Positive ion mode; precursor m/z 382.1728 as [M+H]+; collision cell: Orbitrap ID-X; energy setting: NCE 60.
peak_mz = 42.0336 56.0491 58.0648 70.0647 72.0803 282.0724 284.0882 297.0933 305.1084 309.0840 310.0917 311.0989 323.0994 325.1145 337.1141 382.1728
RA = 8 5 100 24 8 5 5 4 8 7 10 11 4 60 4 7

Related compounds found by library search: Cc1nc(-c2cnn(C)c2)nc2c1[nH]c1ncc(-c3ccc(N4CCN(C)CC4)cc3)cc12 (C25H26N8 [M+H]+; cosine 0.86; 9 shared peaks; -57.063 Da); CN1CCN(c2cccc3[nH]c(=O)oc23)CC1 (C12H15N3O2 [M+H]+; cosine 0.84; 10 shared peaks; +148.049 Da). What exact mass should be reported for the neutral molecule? 381.1653. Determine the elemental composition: C22H21F2N3O. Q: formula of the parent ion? C22H22F2N3O+. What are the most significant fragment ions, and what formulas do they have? 325.1145 C19H15F2N2O+; 311.0989 C18H13F2N2O+; 310.0917 C18H12F2N2O+; 70.0647 C4H8N+; 58.0648 C3H8N+. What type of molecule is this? Organoheterocyclic compounds > Diazinanes > Piperazines. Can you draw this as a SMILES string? CN1CCN(c2ccc(-c3ccncc3-c3cc(F)c(O)c(F)c3)cc2)CC1.
